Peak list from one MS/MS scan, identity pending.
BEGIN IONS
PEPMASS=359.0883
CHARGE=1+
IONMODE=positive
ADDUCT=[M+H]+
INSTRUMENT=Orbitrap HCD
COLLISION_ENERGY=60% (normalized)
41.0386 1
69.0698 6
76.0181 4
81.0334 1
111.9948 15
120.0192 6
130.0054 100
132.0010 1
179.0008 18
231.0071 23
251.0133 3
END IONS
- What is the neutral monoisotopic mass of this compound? 358.0808
- MS2 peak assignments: 231.0071 C10H4ClN4O+, 111.9948 C5H3ClN+, 76.0181 C5H2N+, 69.0698 C5H9+
- If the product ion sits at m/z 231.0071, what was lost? C5H11F3
- Predicted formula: C15H14ClF3N4O
- Unsaturation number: 9
- Inferred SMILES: n1(-c2ncccc2Cl)ncc(C(=O)NC2CCCC2)c1C(F)(F)F
